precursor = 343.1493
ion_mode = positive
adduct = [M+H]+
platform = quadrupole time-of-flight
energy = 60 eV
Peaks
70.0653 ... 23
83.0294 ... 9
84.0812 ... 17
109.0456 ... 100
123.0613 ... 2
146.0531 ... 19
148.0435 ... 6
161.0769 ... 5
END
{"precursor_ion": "C16H24FN2O3S+", "diagnostic_ions": "109.0456 = fluorobenzyl, 70.0653 = pyrrolinium (proline/pyrrolidine immonium)", "formula": "C16H23FN2O3S", "rdbe": "6", "smiles": "CC(CC(=O)N1CCCC1CS(N)(=O)=O)Cc1cccc(F)c1"}
